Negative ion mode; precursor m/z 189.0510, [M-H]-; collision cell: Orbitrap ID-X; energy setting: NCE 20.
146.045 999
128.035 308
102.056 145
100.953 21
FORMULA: C6H10N2O5
NEUTRAL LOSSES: CHNO (isocyanic acid) to 146.045
CLASS: Organic acids and derivatives > Carboxylic acids and derivatives > Amino acids, peptides, and analogues
SMILES: NC(=O)NC(CCC(=O)O)C(=O)O
NAME: Carglumic acid
REPORTED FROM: Homo sapiens, Caenorhabditis elegans
